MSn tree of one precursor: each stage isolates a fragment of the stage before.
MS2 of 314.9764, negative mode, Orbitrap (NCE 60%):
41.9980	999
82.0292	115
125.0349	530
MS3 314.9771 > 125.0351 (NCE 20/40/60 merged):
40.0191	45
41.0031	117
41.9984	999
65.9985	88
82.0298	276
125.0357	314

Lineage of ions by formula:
C12H9Cl2N2O2S- -(C7H4Cl2S)-> C5H5N2O2-
Adduct	[M-H]-
Formula	C12H10Cl2N2O2S
Smiles	O=c1cc(CSCc2ccc(Cl)cc2Cl)[nH]c(=O)[nH]1
